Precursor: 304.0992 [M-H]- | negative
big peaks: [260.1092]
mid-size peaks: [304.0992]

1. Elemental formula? C16H16FNO4
2. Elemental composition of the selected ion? C16H15FNO4-
3. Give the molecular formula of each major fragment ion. 260.1092 C15H15FNO2-
4. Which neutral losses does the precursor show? CO2 (carbon dioxide) to 260.1092
5. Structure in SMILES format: CCN(C(=O)c1cc(C(=O)O)co1)C(C)c1ccc(F)cc1
6. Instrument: Orbitrap ID-X
7. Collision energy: 15% (normalized)
